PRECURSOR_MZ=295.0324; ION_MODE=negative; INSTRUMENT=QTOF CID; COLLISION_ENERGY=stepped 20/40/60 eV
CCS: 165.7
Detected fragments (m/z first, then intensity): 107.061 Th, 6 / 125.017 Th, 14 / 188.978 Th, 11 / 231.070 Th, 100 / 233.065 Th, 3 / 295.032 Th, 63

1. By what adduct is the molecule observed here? [M-H]-
2. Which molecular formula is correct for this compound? C13H13ClN2O2S
3. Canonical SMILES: Cc1cc(S(=O)(=O)Nc2ncccc2C)ccc1Cl
